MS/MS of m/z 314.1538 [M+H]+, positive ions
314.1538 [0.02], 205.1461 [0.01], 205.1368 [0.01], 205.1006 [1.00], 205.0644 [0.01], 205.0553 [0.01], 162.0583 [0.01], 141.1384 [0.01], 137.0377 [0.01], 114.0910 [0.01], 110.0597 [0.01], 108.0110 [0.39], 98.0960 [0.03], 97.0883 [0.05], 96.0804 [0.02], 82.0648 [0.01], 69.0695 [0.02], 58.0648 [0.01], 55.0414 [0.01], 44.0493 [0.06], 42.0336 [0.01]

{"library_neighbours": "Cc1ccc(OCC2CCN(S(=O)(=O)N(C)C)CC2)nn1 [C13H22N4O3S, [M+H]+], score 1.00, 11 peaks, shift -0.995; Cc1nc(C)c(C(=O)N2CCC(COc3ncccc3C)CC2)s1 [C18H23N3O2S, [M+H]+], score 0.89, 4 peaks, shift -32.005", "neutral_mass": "313.1460", "formula": "C14H23N3O3S", "smiles": "Cc1cccnc1OCC1CCN(S(=O)(=O)N(C)C)CC1", "instrument": "Orbitrap ID-X", "collision_energy": "NCE 15/20/60 merged"}
